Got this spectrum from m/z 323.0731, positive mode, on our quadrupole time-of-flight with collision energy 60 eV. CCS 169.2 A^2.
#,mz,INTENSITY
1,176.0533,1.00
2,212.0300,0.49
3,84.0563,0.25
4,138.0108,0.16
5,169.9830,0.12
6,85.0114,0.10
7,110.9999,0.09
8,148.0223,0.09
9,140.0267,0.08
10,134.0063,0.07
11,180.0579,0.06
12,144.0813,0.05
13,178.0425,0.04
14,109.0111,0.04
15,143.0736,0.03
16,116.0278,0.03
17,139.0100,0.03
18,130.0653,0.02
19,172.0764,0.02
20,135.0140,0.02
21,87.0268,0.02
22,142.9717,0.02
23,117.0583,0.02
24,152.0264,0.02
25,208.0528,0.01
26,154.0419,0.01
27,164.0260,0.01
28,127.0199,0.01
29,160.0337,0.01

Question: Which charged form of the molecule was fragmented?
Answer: [M+H]+
Question: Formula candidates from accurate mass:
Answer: C14H15ClN4OS (+1.0 ppm), C9H20FO7PS (+2.1 ppm), C9H17F3N2O3S2 (+7.9 ppm); 93 CHNOPSFCl formulas within 10 ppm
Question: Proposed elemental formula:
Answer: C14H15ClN4OS
Question: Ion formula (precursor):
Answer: C14H16ClN4OS+
Question: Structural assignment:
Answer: C1CC(Sc2nncn2C)C(=O)N(c2ccccc2Cl)C1
